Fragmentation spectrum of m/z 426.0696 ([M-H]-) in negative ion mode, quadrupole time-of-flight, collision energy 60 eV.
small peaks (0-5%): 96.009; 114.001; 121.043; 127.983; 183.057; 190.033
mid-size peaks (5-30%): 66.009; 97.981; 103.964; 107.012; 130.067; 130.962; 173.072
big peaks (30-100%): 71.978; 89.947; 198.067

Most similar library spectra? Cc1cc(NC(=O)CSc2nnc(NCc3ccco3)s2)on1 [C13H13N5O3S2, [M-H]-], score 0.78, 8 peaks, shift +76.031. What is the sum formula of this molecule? C19H17N5O3S2. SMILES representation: Cc1ccc(-c2cc(NC(=O)CSc3nnc(NCc4ccco4)s3)on2)cc1.
